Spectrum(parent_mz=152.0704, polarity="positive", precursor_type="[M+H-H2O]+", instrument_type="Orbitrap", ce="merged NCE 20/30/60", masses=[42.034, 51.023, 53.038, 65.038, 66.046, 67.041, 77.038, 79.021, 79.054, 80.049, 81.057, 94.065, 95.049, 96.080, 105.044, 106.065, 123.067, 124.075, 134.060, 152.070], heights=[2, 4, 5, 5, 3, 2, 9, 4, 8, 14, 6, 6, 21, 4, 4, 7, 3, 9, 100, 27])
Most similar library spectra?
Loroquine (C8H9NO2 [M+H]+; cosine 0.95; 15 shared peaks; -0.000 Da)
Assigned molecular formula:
C8H11NO3
Parent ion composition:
C8H10NO2+
Q: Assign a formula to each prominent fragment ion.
134.060 C8H8NO+, 124.075 C7H10NO+, 80.049 C5H6N+
Predicted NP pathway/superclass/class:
Alkaloids; Nicotinic acid alkaloids; Pyridine alkaloids
State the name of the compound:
pyridoxine
Canonical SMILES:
Cc1ncc(CO)c(CO)c1O
Known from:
Homo sapiens, Escherichia coli
